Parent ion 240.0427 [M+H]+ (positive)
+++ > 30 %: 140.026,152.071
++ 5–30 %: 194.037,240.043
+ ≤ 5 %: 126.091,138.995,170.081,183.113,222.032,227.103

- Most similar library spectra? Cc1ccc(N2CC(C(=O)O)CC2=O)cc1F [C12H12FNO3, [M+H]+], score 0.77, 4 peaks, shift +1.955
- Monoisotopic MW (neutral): 239.0349
- Molecular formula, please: C11H10ClNO3
- What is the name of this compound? 1-(4-chlorophenyl)-5-oxopyrrolidine-3-carboxylic acid
- Annotation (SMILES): O=C(O)C1CC(=O)N(c2ccc(Cl)cc2)C1
- Which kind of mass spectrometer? Orbitrap ID-X
- Collision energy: NCE 30
